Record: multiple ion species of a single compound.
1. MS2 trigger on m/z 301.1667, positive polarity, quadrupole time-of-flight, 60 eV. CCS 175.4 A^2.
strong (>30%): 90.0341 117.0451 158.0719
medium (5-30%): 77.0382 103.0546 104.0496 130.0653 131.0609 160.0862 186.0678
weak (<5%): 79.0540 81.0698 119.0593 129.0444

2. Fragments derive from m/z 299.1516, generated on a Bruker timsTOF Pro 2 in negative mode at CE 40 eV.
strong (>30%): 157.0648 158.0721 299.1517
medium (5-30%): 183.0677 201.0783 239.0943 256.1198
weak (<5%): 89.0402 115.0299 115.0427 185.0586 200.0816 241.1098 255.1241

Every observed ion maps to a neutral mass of 300.1594 from 301.1667 as [M+H]+, 300.1589 from 299.1516 as [M-H]-.
{"formula": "C16H20N4O2", "fragments": "from the [M+H]+ precursor, 186.0678 C10H8N3O+; 160.0862 C9H10N3+; 158.0719 C9H8N3+; 104.0496 C7H6N+; 90.0341 C6H4N+", "smiles": "Cc1nnc(-c2ccc(C(=O)NC3CCOC3(C)C)cc2)[nH]1"}
